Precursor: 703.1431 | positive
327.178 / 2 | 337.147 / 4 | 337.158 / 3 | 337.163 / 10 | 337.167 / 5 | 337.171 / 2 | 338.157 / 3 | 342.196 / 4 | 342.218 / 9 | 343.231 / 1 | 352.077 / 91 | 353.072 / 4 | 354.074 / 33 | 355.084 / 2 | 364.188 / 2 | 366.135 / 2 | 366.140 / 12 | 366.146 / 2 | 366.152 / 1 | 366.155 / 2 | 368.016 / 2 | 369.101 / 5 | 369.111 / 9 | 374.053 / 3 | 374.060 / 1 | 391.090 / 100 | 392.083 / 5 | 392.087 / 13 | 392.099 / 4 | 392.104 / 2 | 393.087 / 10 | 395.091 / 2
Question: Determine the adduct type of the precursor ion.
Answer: [2M+H]+
Question: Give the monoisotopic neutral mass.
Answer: 351.0696
Question: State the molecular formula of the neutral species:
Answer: C17H18ClNO3S
Question: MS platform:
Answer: Bruker timsTOF Pro 2
Question: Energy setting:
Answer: 20 eV
Question: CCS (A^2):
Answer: 252.0
